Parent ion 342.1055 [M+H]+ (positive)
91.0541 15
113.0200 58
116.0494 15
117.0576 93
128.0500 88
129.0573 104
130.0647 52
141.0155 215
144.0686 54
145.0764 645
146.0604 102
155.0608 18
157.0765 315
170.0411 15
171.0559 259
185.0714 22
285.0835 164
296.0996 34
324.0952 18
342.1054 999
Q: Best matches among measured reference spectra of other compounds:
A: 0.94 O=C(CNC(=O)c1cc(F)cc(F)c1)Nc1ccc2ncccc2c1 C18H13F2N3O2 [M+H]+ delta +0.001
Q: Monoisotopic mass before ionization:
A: 341.0976
Q: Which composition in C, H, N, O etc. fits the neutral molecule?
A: C18H13F2N3O2
Q: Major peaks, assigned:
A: 157.0765 C10H9N2+; 145.0764 C9H9N2+; 144.0686 C9H8N2+; 141.0155 C7H3F2O+; 130.0647 C9H8N+; 129.0573 C9H7N+; 128.0500 C9H6N+; 113.0200 C6H3F2+
Q: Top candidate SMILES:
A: O=C(CNC(=O)c1ccc(F)c(F)c1)Nc1ccc2ncccc2c1
Q: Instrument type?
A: Bruker timsTOF Pro 2
Q: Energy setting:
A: stepped 20/40/60 eV
Q: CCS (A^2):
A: 185.8
